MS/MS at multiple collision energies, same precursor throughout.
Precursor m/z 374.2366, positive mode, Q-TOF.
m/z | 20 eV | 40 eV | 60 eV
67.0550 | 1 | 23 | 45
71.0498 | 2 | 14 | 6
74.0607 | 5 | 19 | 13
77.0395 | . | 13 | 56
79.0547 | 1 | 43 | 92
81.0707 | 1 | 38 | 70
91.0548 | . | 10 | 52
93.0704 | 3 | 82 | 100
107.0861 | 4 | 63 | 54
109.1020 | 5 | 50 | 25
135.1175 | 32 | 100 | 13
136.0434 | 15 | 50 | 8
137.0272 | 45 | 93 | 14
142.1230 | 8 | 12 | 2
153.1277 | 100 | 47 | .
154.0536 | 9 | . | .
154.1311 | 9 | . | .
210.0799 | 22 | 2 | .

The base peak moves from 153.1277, C10H17O+, at the lowest energy to 93.0704, C7H9+, at the highest.
ADDUCT: [M+H]+
FRAGMENTS: 210.0799 C7H16NO4S+, 153.1277 C10H17O+, 142.1230 C8H16NO+, 137.0272 C4H9O3S+, 136.0434 C4H10NO2S+, 135.1175 C10H15+, 109.1020 C8H13+, 107.0861 C8H11+
FORMULA: C19H35NO4S
SMILES: C1CCCC2(C1)CC(NS(=O)(=O)CC(C)COC1CCCC1)CCO2
